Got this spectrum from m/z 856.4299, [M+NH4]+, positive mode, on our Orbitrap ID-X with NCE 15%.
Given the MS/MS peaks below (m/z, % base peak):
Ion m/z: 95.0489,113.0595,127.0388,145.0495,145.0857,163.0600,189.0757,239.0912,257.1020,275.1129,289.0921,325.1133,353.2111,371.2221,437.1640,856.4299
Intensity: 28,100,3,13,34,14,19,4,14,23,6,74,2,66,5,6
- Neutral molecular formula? C42H62O17
- Product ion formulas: 371.2221 C23H31O4+, 325.1133 C12H21O10+, 145.0857 C7H13O3+, 113.0595 C6H9O2+, 95.0489 C6H7O+
- Proposed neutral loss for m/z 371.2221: C19H35NO13
- Class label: Organooxygen compounds / Carbohydrates and carbohydrate conjugates
- Identify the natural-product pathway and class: Terpenoids > Steroids > Cardenolides
- Structure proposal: COC1CC(OC2CCC3(C)C(CCC45OC46CC=C(C4=CC(=O)OC4)C6(C)CCC35)C2)OC(C)C1OC1OC(COC2OC(CO)C(O)C(O)C2O)C(O)C(O)C1O
- Assigned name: Dehydroadynerigenin beta-neritrioside
- What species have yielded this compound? Nerium oleander
